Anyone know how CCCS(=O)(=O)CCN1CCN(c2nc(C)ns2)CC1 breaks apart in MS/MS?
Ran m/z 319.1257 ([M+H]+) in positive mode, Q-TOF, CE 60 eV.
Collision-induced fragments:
68.0496 : 33 [C4H6N+]
74.0062 : 45 [C2H4NS+]
80.0498 : 25 [C5H6N+]
82.0656 : 39 [C5H8N+]
97.0764 : 30 [C5H9N2+]
100.0219 : 43 [C4H6NS+]
101.0170 : 58 [C3H5N2S+]
116.0281 : 80 [C3H6N3S+]
127.0331 : 95 [C5H7N2S+]
128.0284 : 20 [C4H6N3S+]
142.0441 : 100 [C5H8N3S+]
168.0600 : 19 [C7H10N3S+]
Collision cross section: 166.3
